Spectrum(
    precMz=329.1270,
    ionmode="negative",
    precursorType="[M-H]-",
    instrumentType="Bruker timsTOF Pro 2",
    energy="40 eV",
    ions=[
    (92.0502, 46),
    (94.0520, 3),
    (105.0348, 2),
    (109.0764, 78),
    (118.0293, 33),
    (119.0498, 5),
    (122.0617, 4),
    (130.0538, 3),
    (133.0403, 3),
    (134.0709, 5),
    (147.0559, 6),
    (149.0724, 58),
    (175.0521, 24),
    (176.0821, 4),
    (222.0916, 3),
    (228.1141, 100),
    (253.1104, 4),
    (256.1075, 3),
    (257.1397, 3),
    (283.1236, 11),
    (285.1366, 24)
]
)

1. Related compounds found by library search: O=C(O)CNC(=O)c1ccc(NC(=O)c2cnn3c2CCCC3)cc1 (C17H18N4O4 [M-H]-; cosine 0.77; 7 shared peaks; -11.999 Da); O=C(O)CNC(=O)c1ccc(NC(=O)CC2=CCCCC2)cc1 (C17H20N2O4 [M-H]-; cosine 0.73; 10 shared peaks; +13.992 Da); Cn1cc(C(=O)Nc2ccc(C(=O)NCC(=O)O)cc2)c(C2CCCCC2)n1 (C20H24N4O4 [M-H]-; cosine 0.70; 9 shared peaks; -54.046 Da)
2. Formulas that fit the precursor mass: C16H18N4O4 (+4.5 ppm), C11H19ClN8O2 (+7.0 ppm), C13H19F5N2O2 (-7.2 ppm), C13H24F2O5S (+9.2 ppm); 58 CHNOPSFCl formulas within 10 ppm
3. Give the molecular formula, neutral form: C16H18N4O4
4. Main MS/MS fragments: 228.1141 C13H14N3O-; 149.0724 C8H9N2O-; 118.0293 C7H4NO-; 109.0764 C6H9N2-; 92.0502 C6H6N-
5. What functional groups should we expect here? carboxylic acid, amide, benzene ring, pyrazole
6. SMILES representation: Cc1nn(C)c(C)c1C(=O)Nc1ccc(C(=O)NCC(=O)O)cc1
